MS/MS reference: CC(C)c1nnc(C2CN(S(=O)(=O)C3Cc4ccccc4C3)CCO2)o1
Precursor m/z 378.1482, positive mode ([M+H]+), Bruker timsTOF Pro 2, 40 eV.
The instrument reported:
86.0609 0.06
91.0551 0.06
113.0716 0.04
115.0550 0.21
117.0704 1.00
127.0874 0.03
128.0825 0.02
139.0874 0.03
169.0979 0.05
198.1246 0.12
